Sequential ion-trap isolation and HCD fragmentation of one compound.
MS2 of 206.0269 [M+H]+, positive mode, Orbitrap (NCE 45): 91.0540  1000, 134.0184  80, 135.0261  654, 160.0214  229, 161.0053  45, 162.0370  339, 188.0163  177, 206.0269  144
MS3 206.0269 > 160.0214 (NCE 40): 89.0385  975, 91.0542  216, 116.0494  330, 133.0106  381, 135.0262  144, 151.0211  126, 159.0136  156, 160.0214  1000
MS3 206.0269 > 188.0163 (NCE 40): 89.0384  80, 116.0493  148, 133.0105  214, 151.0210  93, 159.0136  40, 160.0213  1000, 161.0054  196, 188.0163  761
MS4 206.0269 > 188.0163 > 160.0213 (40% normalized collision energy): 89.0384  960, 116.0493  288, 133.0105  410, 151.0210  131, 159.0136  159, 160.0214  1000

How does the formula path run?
C10H8NO2S+ -(CH2O2)-> C9H6NS+
C10H8NO2S+ -(H2O)-> C10H6NOS+ -(CO)-> C9H6NS+
Candidate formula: C10H7NO2S
Which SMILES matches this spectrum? O=C(O)c1cccc(-c2cscn2)c1
Identified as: 3-(1,3-thiazol-4-yl)benzoic acid
